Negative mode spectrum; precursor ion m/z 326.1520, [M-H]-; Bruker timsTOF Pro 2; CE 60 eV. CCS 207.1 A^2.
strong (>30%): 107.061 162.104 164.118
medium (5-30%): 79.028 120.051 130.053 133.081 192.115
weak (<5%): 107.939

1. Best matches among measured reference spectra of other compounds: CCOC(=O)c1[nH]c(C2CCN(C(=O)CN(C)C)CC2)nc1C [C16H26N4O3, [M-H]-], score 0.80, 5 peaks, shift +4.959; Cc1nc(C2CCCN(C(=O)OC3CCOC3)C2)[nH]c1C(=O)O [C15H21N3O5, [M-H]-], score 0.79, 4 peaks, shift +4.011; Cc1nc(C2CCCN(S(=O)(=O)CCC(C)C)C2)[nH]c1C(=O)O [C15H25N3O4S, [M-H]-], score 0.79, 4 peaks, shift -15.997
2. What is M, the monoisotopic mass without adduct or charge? 327.1594
3. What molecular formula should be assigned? C15H22FN3O4
4. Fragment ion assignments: 164.118 C9H14N3-; 162.104 C9H12N3-; 107.061 C6H7N2-
5. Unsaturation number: 6
6. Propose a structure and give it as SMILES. C(C)OC(=O)c1[nH]c(C2CCN(C(=O)OCCF)CC2)nc1C
